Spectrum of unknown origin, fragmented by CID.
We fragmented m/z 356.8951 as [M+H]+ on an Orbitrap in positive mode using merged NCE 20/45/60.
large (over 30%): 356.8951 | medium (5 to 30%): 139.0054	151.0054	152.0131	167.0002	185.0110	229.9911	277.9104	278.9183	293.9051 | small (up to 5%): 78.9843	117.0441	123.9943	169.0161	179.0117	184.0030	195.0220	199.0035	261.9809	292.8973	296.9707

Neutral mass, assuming [M+H]+: 356.8951 - 1.0073 = 355.8878 Da.
The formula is C8H6ClIN2O2S (-1.4 ppm, RDBE 6).
Proposed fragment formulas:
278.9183 C7H5ClIN2+, loss of CH2O2S
277.9104 C7H4ClIN2+, loss of CH3O2S
229.9911 C8H7ClN2O2S+, loss of an iodine radical (I)
195.0220 C8H7N2O2S+, loss of ClI
152.0131 C7H5ClN2+, loss of CH2IO2S
151.0054 C7H4ClN2+, loss of CH3IO2S
78.9843 CH3O2S+, loss of C7H4ClIN2
Record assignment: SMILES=CS(=O)(=O)c1nc2cc(I)c(Cl)cc2[nH]1; formula=C8H6ClIN2O2S
